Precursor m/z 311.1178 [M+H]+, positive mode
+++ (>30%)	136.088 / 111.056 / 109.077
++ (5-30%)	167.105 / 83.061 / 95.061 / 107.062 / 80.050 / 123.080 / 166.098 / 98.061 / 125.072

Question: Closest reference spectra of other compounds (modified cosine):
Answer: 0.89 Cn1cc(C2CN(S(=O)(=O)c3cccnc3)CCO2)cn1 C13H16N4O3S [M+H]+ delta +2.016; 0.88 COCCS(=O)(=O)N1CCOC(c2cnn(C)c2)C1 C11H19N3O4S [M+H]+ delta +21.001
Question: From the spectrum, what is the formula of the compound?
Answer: C13H18N4O3S
Question: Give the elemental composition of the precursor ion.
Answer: C13H19N4O3S+
Question: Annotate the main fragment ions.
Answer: 166.098 C8H12N3O+, 136.088 C7H10N3+, 111.056 C5H7N2O+, 109.077 C6H9N2+, 107.062 C6H7N2+, 95.061 C5H7N2+, 83.061 C4H7N2+, 80.050 C5H6N+
Question: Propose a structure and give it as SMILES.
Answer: Cn1cc(C2CN(S(=O)(=O)CC3(C#N)CC3)CCO2)cn1
Question: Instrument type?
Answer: Bruker timsTOF Pro 2
Question: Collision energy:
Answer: 40 eV
Question: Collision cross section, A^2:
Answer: 170.8
